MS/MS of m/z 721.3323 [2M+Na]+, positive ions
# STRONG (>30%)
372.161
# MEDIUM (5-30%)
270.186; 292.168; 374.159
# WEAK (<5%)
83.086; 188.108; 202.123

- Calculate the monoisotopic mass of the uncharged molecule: 349.1712
- What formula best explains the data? C19H27NO3S
- Main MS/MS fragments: 372.161 C19H27NNaO3S+; 292.168 C18H23NNaO+; 270.186 C18H24NO+
- What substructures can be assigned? amide, sulfone, benzene ring
- Top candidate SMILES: CS(=O)(=O)CC1(CC(=O)N(c2ccccc2)C2CCCCC2)CC1
- Instrument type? Bruker timsTOF Pro 2
- Collision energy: 60 eV
- CCS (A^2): 267.2
